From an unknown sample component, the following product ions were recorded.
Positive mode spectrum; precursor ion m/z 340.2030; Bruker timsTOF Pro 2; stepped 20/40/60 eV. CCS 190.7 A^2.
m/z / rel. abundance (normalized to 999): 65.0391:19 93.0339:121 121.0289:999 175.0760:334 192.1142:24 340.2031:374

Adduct [M+H]+ -> M = 340.2030 - 1.0073 = 339.1957 Da
Taking C20H25N3O2 from the 27 candidates at 10 ppm (+3.1 ppm error, RDBE 10).
Fragment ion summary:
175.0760 C11H11O2+, loss of C9H15N3
121.0289 C7H5O2+, loss of C13H21N3
93.0339 C6H5O+, loss of C14H21N3O
Likely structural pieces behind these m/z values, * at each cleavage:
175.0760 *C(=O)c1ccc(OCC2CC2)cc1
121.0289 *Oc1ccc(C(*)=O)cc1
93.0339 *Oc1ccc(*)cc1
Record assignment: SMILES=Cc1cc(C2CCCN(C(=O)c3ccc(OCC4CC4)cc3)C2)n[nH]1; formula=C20H25N3O2
